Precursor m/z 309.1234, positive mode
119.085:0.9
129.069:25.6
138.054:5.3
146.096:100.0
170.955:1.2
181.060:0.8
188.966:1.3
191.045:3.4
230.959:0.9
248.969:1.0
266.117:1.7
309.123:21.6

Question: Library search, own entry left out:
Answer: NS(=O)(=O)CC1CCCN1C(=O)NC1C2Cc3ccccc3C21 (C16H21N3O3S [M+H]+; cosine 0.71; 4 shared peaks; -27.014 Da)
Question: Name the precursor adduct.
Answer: [M+H-H2O]+
Question: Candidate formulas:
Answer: C18H18N2O4 (+0.1 ppm), C10H19F5N2O4 (+0.6 ppm), C10H20ClFN6O3 (-0.8 ppm), C13H18F4N2O3 (+4.1 ppm), C16H23O5P (-5.0 ppm); 28 CHNOPSFCl formulas within 5 ppm
Question: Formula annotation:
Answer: C18H18N2O4
Question: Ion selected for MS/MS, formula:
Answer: C18H17N2O3+
Question: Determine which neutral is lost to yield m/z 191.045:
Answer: C9H10
Question: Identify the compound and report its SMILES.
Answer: O=C(NCC1(O)CCc2ccccc21)Nc1ccc2c(c1)OCO2
Question: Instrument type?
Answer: Orbitrap ID-X
Question: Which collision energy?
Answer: 20% (normalized)
